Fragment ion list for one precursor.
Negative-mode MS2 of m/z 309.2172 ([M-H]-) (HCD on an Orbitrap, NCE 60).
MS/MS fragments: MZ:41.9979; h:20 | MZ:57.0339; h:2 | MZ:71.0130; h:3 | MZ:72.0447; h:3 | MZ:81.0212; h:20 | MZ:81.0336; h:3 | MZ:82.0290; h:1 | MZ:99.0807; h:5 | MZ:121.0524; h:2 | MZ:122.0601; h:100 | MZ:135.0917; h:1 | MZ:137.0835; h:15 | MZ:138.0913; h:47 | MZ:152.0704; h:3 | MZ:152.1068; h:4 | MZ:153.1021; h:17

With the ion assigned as [M-H]-, the free molecule has mass 309.2172 + 1.0073 = 310.2245.
5 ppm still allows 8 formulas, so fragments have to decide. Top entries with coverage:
C11H31N6O2P -0.4 ppm, 14%
C10H27FN8O2 +1.2 ppm, 20%
C17H30N2O3 -3.8 ppm, 100%
C13H26N8O +4.9 ppm, 98%
Top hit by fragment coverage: C17H30N2O3 [-3.8 ppm, RDBE 4]
Peak-by-peak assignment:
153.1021 C8H13N2O-, loss of C9H16O2
138.0913 C8H12NO-, loss of C9H17NO2
122.0601 C7H8NO-, loss of C10H21NO2
81.0212 C4H3NO-, loss of C13H26NO2
41.9979 CNO-, loss of C16H29NO2; cyanate
Rough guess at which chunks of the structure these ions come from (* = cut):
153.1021 *NNC1=CC(=O)CC(C)(C)C1
138.0913 *NC1=CC(=O)CC(C)(C)C1
Assigned: N'-(5,5-dimethyl-3-oxocyclohex-1-en-1-yl)-4-hydroxynonanehydrazide / C17H30N2O3 / CCCCCC(O)CCC(=O)NNC1=CC(=O)CC(C)(C)C1
